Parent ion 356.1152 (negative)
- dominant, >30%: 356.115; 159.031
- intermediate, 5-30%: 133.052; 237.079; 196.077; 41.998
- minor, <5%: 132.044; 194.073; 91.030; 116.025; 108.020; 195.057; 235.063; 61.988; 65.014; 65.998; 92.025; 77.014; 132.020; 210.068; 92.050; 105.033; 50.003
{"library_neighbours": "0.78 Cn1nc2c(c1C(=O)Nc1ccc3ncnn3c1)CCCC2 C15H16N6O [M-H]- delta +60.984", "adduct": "[M-H]-", "candidate_formulas": "C12H16F5N5O2 (+0.2 ppm), C12H25ClFN5S2 (+0.2 ppm), C20H15N5O2 (-0.3 ppm), C13H25Cl2N3O4 (+0.7 ppm), C10H21FN5O6P (+3.2 ppm); 37 CHNOPSFCl formulas within 5 ppm", "formula": "C20H15N5O2", "diagnostic_ions": "41.998 = cyanate", "groups": "amide; benzene ring; pyridine", "smiles": "O=C(Nc1ccccc1)c1cccc(C(=O)Nc2ccc3nncn3c2)c1", "instrument": "Orbitrap ID-X", "collision_energy": "merged NCE 20/45/60"}
